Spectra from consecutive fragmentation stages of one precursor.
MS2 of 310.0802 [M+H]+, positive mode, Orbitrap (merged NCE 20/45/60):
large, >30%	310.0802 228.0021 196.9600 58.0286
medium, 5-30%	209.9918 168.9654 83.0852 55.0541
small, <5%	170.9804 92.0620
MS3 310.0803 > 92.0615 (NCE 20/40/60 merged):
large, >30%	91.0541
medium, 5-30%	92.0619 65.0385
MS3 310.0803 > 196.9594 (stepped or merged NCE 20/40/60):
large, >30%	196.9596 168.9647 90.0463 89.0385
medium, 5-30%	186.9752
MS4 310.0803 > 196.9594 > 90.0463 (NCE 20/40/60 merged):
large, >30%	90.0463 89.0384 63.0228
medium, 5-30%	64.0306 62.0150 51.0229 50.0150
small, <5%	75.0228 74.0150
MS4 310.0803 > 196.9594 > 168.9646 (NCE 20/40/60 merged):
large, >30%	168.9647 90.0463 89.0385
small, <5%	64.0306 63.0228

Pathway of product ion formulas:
C15H21BrNO+ -(C8H13BrNO)-> C7H8+
C15H21BrNO+ -(C7H15N)-> C8H6BrO+ -(CBrO)-> C7H6+
C15H21BrNO+ -(C7H15N)-> C8H6BrO+ -(CO)-> C7H6Br+
{"formula": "C15H20BrNO", "smiles": "Cc1ccc(C(=O)N(C)C2CCCCC2)cc1Br", "name": "3-bromo-N-cyclohexyl-N,4-dimethylbenzamide"}
